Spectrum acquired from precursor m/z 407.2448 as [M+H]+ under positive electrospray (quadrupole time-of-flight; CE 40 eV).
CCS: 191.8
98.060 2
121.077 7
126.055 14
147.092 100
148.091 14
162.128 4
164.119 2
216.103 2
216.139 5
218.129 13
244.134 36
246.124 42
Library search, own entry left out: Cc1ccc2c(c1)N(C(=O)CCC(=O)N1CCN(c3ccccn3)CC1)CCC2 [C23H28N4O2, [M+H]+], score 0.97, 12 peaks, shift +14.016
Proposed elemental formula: C24H30N4O2
The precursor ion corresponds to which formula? C24H31N4O2+
Product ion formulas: 246.124 C13H16N3O2+, 244.134 C15H18NO2+, 147.092 C9H11N2+
Enter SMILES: Cc1cc(C)c2c(c1)N(C(=O)CCC(=O)N1CCN(c3ccccn3)CC1)CCC2
